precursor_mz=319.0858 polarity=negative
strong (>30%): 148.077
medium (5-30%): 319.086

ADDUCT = [M-H]-
FORMULA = C16H17ClN2O3
SMILES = O=C(CCc1c(C)noc1Cl)N1CCCc2cccc(O)c21
INSTRUMENT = Bruker timsTOF Pro 2
COLLISION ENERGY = 20 eV
CCS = 171.7
